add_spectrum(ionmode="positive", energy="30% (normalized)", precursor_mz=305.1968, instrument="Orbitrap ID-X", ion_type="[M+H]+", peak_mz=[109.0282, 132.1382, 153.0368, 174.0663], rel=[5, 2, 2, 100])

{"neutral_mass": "304.1899", "candidate_formulas": "C16H32OS2 (+0.2 ppm), C16H24N4O2 (-1.3 ppm), C15H28O6 (+3.1 ppm), C9H24N10S (-3.6 ppm); 7 CHNOPSFCl formulas within 5 ppm", "formula": "C16H24N4O2", "precursor_ion": "C16H25N4O2+", "fragments": "174.0663 C9H8N3O+; 109.0282 C6H5O2+", "smiles": "CCCN(CC(C)(C)O)C(=O)Nc1ccn2cc(C)nc2c1"}
